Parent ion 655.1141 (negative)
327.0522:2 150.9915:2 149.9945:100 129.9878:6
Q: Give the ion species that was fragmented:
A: [2M-H]-
Q: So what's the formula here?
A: C13H11F3N4OS
Q: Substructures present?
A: urea, benzene ring, aryl fluoride
Q: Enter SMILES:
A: O=C(Nc1nnc(C(F)F)s1)NC1CC1c1ccc(F)cc1
Q: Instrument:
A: Bruker timsTOF Pro 2
Q: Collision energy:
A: 60 eV
Q: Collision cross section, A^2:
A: 255.0
